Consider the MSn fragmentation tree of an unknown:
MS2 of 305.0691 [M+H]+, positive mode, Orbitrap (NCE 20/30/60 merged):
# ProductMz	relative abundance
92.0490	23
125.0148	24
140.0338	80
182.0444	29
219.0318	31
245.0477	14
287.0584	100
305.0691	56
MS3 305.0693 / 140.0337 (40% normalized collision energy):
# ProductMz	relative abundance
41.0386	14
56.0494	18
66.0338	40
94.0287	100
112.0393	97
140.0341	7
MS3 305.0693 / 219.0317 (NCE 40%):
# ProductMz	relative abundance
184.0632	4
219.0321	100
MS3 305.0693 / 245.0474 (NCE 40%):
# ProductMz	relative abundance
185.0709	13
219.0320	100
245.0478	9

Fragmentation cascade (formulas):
C15H14ClN2O3+, minus C2H4O2 gives C13H10ClN2O+
{"formula": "C15H13ClN2O3", "smiles": "COC(=O)c1cccc(C(=O)Nc2ccc(C)c(Cl)c2)n1", "name": "methyl 6-[(3-chloro-4-methylphenyl)carbamoyl]pyridine-2-carboxylate"}
